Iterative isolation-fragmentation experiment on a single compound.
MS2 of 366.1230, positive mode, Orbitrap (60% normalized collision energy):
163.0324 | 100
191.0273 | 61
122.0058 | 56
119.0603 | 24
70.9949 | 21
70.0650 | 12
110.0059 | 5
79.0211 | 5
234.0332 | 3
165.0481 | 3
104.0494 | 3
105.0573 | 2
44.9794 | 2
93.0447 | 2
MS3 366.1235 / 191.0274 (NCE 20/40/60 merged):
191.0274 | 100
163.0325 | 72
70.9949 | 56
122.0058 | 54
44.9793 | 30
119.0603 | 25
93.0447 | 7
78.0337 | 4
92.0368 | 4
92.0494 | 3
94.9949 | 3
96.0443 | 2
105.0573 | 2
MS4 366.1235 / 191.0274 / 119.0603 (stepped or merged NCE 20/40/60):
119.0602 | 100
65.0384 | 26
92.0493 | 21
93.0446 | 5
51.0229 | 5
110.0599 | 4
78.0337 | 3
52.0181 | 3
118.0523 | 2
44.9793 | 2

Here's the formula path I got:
C15H20N5O4S+, minus C6H13N3O3 gives C9H7N2OS+
1. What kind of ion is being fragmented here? [M+H]+
2. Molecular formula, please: C15H19N5O4S
3. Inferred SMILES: Cc1nc(-n2cccc2)sc1C(=O)NC(CCCNC(N)=O)C(=O)O
4. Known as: EiM08-09953
